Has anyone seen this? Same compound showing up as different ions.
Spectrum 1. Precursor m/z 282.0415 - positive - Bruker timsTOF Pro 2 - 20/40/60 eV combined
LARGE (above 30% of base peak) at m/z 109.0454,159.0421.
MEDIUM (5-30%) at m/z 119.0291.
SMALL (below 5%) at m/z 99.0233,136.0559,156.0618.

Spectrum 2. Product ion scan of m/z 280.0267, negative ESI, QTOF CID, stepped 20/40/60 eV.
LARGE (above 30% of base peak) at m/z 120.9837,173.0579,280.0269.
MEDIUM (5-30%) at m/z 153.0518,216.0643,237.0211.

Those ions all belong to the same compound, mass 281.0342 from 282.0415 as [M+H]+; 281.0340 from 280.0267 as [M-H]-.
- Based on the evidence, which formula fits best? C10H10F3NO3S
- Label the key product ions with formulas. from the [M-H]- precursor, 237.0211 C9H8F3O2S-, 120.9837 C2H3NO3S-
- Structure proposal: NC(=O)CS(=O)(=O)Cc1cccc(C(F)(F)F)c1
